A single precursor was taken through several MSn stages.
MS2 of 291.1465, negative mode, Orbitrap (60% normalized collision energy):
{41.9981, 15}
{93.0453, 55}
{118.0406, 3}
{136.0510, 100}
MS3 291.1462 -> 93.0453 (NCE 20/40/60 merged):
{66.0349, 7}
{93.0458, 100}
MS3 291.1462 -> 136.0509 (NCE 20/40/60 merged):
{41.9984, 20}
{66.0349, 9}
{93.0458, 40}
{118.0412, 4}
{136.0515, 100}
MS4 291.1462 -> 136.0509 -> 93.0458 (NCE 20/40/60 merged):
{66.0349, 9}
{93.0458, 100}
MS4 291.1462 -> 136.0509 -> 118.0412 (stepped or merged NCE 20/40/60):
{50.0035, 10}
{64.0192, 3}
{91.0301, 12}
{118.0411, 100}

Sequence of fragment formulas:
C14H19N4O3- -(C9H14N2O3)-> C5H5N2-
C14H19N4O3- -(C8H13NO2)-> C6H6N3O- -(CHNO)-> C5H5N2-
C14H19N4O3- -(C8H13NO2)-> C6H6N3O- -(H2O)-> C6H4N3-
- Ion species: [M-H]-
- Elemental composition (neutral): C14H20N4O3
- Suggested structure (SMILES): CC1(C)CC(NC(=O)Nc2ccc(C(N)=O)nc2)CCO1
